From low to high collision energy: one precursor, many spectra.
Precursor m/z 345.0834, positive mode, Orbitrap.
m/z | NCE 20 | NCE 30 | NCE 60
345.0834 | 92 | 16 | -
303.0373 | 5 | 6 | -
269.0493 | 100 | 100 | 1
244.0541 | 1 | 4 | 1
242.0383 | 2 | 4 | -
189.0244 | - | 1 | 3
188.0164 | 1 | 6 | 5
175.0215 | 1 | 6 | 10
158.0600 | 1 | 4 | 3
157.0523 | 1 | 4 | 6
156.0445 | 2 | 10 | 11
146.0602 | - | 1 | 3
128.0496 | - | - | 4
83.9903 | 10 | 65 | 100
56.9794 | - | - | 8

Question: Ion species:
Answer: [M+H]+
Question: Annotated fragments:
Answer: 269.0493 C13H9N4OS+
Question: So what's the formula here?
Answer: C16H16N4OS2
Question: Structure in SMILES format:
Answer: Cc1c(-c2nn3c(CSC(C)C)nnc3s2)oc2ccccc12
